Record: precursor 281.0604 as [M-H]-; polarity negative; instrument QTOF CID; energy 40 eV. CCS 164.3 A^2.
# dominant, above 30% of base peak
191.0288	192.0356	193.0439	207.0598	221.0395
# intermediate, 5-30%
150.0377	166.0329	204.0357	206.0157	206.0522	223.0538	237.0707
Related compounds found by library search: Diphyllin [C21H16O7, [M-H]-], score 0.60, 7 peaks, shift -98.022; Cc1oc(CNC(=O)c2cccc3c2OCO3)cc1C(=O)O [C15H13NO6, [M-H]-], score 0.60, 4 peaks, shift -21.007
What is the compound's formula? C12H14N2O4S
Formula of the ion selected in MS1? C12H13N2O4S-
Moieties: carboxylic acid, thiophene, pyrimidine
Connectivity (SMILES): CCc1c(C)sc2[nH]c(COCC(=O)O)nc(=O)c12
